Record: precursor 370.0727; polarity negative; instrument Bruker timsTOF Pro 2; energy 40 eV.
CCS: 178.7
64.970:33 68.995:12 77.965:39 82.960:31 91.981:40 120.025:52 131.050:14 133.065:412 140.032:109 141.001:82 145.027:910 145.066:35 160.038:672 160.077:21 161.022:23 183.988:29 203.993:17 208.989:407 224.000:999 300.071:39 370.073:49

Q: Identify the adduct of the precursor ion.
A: [M-H]-
Q: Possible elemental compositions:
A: C15H13N7O3S (-0.2 ppm), C17H16F3NO3S (-0.9 ppm), C16H19Cl2N3O3 (-1.0 ppm), C11H17F3N5O2PS (+1.9 ppm); 136 CHNOPSFCl formulas within 10 ppm
Q: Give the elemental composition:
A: C17H16F3NO3S
Q: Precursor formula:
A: C17H15F3NO3S-
Q: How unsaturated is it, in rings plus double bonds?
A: 9
Q: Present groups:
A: sulfonamide, benzene ring, trifluoromethyl
Q: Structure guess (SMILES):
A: O=S(=O)(NCC1CCOc2ccccc21)c1ccccc1C(F)(F)F
